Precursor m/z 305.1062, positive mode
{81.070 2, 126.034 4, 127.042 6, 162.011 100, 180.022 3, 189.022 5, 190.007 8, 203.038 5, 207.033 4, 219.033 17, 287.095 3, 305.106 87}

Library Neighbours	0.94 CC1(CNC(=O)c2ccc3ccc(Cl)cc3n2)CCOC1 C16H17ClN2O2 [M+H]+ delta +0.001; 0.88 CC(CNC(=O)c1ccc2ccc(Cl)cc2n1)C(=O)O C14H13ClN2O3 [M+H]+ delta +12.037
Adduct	[M+H]+
Neutral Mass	304.0979
Candidate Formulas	C12H10F2N8 (-2.4 ppm), C16H17ClN2O2 (+3.5 ppm), C11H17FN4O3S (-5.3 ppm); 51 CHNOPSFCl formulas within 10 ppm
Formula	C16H17ClN2O2
Precursor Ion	C16H18ClN2O2+
Smiles	O1CCCC(CNC(=O)c2ccc3ccc(Cl)cc3n2)C1
Instrument	Bruker timsTOF Pro 2
Collision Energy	20/40/60 eV combined
Ccs	172.0
